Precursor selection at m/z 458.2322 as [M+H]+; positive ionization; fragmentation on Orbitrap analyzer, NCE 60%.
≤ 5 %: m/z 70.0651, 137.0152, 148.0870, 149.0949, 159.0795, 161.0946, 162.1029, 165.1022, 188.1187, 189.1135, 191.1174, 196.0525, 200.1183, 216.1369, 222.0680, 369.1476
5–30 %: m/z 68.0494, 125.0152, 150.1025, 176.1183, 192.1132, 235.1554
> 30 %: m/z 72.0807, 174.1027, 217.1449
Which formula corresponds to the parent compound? C24H32ClN5O2. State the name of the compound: Ipatasertib. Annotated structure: c12ncnc(N3CCN(C(=O)C(CNC(C)C)c4ccc(Cl)cc4)CC3)c1C(C)CC2O.
